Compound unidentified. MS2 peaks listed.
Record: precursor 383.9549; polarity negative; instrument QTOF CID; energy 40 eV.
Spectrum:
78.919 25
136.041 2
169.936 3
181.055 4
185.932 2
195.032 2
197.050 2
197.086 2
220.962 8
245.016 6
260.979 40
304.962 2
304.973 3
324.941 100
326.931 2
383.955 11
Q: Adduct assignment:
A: [M-H]-
Q: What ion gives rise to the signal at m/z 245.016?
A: C12H7NO3S-
Q: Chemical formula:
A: C14H12BrNO5S
Q: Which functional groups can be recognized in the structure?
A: carboxylic acid, methoxy, aniline nitrogen, sulfonamide, benzene ring, aryl bromide
Q: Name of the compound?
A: 4-(4-bromo-3-methoxybenzenesulfonamido)benzoic acid
Q: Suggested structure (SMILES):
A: COc1cc(S(=O)(=O)Nc2ccc(C(=O)O)cc2)ccc1Br
